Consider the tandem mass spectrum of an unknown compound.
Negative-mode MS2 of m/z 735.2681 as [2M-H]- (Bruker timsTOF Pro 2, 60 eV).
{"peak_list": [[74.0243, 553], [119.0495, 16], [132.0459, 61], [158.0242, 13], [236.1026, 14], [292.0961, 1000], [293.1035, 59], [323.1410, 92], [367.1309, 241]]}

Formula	C20H20N2O5
Name	2-{2-[4-(3,4-dihydro-1H-2-benzopyran-1-amido)phenyl]acetamido}acetic acid
Smiles	O=C(Nc1ccc(CC(=O)NCC(=O)O)cc1)C1OCCc2ccccc21
